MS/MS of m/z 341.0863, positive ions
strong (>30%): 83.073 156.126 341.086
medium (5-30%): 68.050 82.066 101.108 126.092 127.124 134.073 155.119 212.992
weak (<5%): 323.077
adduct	[M+H]+
formula	C15H21BrN2O2
fragments	212.992 C9H10BrO+; 156.126 C8H16N2O+; 155.119 C8H15N2O+; 83.073 C5H9N+; 82.066 C5H8N+
smiles	Cc1ccc(OC(C)C(=O)N2CCC(CN)C2)c(Br)c1
instrument	Bruker timsTOF Pro 2
collision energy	20/40/60 eV combined
ccs	168.6
